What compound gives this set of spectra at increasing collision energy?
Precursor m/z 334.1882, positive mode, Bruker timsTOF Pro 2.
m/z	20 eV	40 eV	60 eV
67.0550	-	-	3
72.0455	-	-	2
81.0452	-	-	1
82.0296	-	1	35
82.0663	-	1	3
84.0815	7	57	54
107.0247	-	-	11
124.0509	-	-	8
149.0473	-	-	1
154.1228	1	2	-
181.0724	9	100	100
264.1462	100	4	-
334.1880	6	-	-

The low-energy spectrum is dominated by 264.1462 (C12H18N5O2+), the high-energy spectrum by 181.0724 (C7H9N4O2+).
1. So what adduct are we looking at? [M+H]+
2. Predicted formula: C16H23N5O3
3. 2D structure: CC(C)C(=O)N1CCC(Nc2c(C#N)c(=O)n(C)c(=O)n2C)CC1
